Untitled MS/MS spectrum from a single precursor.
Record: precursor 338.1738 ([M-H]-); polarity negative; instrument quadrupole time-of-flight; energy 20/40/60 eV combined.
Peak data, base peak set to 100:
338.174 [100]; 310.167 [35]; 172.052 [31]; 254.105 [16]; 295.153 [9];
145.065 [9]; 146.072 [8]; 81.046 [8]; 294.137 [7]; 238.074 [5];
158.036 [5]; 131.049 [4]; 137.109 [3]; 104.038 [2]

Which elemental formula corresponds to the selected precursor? C17H20N7O-
What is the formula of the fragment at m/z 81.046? C4H5N2-
Loss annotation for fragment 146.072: C9H12N4O
What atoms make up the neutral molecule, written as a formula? C17H21N7O
Which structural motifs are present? amide, benzene ring, pyrazole
Please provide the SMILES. Cc1nn(C(C)(C)C)cc1C(=O)Nc1cccc(-n2nnnc2C)c1
